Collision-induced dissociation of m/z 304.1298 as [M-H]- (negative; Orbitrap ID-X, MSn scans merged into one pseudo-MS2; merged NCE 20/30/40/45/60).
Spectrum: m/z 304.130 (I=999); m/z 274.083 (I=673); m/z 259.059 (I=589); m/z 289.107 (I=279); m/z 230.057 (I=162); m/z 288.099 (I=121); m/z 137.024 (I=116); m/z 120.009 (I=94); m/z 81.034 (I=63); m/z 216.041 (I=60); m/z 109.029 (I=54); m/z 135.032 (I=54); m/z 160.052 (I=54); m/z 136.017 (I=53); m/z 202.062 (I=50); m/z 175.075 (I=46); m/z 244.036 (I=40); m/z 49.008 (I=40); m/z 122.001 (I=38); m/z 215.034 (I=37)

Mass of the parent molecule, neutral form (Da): 305.1376
Parent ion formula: C15H18N3O4-
Fragment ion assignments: 289.107 C14H15N3O4-; 288.099 C14H14N3O4-; 274.083 C13H12N3O4-
Note: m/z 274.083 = C13H12N3O4-
Which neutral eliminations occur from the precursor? CH3 (a methyl radical) to 289.107
Suggest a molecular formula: C15H19N3O4
How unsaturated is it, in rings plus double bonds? 8
Groups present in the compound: amide, methoxy, benzene ring, pyrazole
Canonical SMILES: COc1cc(C(=O)Nc2cc(C)nn2C)cc(OC)c1OC
